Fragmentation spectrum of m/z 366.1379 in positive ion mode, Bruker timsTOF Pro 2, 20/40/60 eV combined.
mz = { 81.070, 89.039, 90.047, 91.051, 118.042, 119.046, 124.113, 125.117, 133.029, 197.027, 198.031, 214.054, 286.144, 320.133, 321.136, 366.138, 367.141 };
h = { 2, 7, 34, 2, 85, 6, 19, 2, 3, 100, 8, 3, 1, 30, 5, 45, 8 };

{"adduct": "[M+H]+", "neutral_mass": "365.1297", "neutral_losses": "CH2O2 (formic acid (or H2O + CO)) to 320.133", "formula": "C18H23NO5S", "rdbe": "8", "smiles": "CS(=O)(=O)Cc1ccc(C(=O)N2C(C(=O)O)CC3CCCCC32)cc1"}
